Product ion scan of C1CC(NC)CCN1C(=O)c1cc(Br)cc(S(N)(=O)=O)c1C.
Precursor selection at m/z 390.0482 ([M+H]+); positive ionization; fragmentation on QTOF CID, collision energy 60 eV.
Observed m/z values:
**major, >30%** 166.950 / 194.944
**moderate, 5-30%** 103.041 / 108.004 / 154.949 / 181.960 / 182.944 / 199.971 / 200.953 / 230.910 / 258.907 / 275.934
**minor, <5%** 88.031 / 117.057 / 174.920 / 180.928 / 210.939 / 211.944 / 275.944
Collision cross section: 186.4
